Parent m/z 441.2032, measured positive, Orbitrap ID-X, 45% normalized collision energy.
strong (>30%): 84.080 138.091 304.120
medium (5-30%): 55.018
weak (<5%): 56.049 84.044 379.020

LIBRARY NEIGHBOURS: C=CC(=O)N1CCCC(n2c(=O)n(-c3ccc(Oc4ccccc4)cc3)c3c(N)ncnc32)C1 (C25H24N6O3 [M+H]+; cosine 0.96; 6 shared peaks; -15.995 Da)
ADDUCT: [M+H]+
NEUTRAL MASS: 440.1961
CANDIDATE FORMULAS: C25H24N6O2 (-0.3 ppm), C16H29F5N2O6 (+3.1 ppm), C21H33Cl2F3N2 (-3.1 ppm), C24H37ClOS2 (-3.4 ppm); 85 CHNOPSFCl formulas within 5 ppm
FORMULA: C25H24N6O2
FRAGMENTS: 304.120 C17H14N5O+; 138.091 C8H12NO+; 84.080 C5H10N+; 55.018 C3H3O+
CLASS: Benzene and substituted derivatives / Diphenylethers
GROUPS: amide, benzene ring, piperidine, pyrazole, pyrimidine
SMILES: c1cc(Oc2ccccc2)ccc1-c1nn(C2CCCN(C(=O)C=C)C2)c2ncnc(N)c12
NAME: Ibrutinib
